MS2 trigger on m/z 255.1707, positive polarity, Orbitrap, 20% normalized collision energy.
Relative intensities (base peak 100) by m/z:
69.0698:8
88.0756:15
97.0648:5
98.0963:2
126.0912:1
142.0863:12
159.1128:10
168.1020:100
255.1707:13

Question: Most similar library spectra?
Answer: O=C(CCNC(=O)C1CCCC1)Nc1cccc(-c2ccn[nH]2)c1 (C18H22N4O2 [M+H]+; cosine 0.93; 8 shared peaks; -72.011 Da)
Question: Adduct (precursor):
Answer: [M+H]+
Question: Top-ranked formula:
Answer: C13H22N2O3
Question: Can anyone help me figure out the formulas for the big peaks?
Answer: 168.1020 C9H14NO2+, 142.0863 C7H12NO2+, 88.0756 C4H10NO+
Question: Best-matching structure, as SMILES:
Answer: O=C(NCCC(=O)N1CCOCC1)C1CCCC1
